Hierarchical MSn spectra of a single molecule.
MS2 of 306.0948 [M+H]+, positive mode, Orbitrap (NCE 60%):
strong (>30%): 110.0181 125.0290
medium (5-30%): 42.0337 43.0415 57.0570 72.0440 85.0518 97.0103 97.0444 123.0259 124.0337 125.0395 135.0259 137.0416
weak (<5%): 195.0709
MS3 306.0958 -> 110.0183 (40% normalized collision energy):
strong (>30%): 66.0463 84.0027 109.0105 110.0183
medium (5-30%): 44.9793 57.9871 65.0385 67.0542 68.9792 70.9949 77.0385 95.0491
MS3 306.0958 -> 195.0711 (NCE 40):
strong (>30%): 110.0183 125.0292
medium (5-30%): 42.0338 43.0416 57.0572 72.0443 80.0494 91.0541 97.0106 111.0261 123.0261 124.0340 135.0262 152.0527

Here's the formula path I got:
C16H17FNO2S+ -(C10H11FNO2)-> C6H6S+
C16H17FNO2S+ -(C6H4FO)-> C10H13NOS+
Formula: C16H16FNO2S
Smiles: O=C(COc1ccc(F)cc1)N1CCC(c2ccsc2)C1
